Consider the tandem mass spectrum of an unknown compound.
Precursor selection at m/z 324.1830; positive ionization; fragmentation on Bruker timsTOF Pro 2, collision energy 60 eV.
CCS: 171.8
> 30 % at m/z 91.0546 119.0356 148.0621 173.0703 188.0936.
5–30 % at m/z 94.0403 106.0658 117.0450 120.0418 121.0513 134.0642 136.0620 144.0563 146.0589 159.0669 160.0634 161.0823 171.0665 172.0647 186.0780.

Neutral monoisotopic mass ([M+H]+): 324.1830 - 1.0073 = 323.1757 Da
Candidates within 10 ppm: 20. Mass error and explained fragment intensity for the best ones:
C15H22FN5O2 -0.1 ppm, 86%
C18H21N5O +3.4 ppm, 93%
C15H25N5OS -7.0 ppm, 89%
C17H25NO5 +7.6 ppm, 37%
In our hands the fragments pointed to C18H21N5O: +3.4 ppm, RDBE 11.
Formulas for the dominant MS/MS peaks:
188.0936 C9H10N5+, loss of C9H12O
171.0665 C9H7N4+, loss of C9H15NO
161.0823 C8H9N4+, loss of C10H13NO
159.0669 C8H7N4+, loss of C10H15NO
148.0621 C6H6N5+, loss of C12H16O
136.0620 C5H6N5+, loss of C13H16O; protonated adenine
121.0513 C5H5N4+, loss of C13H17NO
119.0356 C5H3N4+, loss of C13H19NO
91.0546 C7H7+, loss of C11H15N5O; benzyl/tropylium
Identified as c1cccc(CCCOC2CCN(c3ncnc4nc[nH]c34)C2)c1 (molecular formula C18H21N5O).
